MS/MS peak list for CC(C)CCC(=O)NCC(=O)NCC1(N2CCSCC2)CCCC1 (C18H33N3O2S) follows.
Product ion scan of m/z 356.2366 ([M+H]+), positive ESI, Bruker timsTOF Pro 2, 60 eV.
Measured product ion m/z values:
75.055:4[C2H7N2O+] 76.022:23[C2H6NS+] 77.039:6[C6H5+] 79.055:25[C6H7+] 81.070:100[C6H9+] 98.097:42[C6H12N+] 99.081:8[C6H11O+] 104.053:59[C4H10NS+] 155.118:2[C8H15N2O+]
CCS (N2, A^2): 184.1
